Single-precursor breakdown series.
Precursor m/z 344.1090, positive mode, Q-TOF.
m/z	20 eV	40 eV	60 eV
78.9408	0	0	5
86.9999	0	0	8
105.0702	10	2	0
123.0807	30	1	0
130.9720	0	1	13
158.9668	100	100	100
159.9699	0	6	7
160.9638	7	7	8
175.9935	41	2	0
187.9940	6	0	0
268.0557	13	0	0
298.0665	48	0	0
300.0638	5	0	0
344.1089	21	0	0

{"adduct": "[M+H]+", "formula": "C16H22ClNO3S", "smiles": "CCOC1CC(NC(=O)c2scc(C)c2Cl)C12CCOCC2"}
